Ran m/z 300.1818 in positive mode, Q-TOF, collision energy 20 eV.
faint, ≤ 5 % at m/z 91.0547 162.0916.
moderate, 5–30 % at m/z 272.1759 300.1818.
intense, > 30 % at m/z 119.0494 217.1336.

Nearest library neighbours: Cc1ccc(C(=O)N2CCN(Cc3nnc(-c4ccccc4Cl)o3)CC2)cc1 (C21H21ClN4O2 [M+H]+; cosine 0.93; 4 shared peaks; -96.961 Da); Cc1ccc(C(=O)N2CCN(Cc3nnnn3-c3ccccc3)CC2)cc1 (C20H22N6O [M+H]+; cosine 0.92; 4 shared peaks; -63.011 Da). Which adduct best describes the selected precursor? [M+H]+. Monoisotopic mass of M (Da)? 299.1746. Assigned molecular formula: C16H21N5O. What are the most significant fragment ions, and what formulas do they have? 217.1336 C13H17N2O+; 119.0494 C8H7O+; 91.0547 C7H7+. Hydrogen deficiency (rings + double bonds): 9. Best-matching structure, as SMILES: Cc1ccc(C(=O)N2CCN(Cc3cnnn3C)CC2)cc1.
